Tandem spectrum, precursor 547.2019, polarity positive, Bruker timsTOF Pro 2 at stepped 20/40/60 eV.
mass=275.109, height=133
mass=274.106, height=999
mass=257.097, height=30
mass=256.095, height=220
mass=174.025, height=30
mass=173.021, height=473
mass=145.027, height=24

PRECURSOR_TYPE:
[2M+H]+
Neutral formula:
C13H14F3NO2
Structure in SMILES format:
O=C(c1cccc(C(F)(F)F)c1)N1CCC(O)CC1
Can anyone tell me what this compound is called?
1-[3-(trifluoromethyl)benzoyl]piperidin-4-ol
